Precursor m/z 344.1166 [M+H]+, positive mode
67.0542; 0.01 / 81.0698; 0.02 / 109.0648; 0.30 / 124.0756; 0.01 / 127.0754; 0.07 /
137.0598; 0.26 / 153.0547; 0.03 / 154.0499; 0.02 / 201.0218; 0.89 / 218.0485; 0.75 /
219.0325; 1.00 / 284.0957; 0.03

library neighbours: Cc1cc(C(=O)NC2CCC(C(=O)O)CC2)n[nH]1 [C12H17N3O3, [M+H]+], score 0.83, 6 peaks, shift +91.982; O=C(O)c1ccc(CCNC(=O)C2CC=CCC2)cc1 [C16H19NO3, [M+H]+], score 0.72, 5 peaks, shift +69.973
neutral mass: 343.1090
candidate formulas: C11H17F4N5OS (+1.0 ppm), C15H21NO6S (+1.1 ppm), C15H22Cl2F3N (+3.5 ppm), C24H13N3 (-4.7 ppm); 33 CHNOPSFCl formulas within 5 ppm
formula: C15H21NO6S
fragments: 218.0485 C8H12NO4S+; 201.0218 C8H9O4S+; 109.0648 C7H9O+
smiles: COc1ccc(OC)c(S(=O)(=O)NC2(CC(=O)O)CCCC2)c1
instrument: Orbitrap ID-X
collision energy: NCE 15
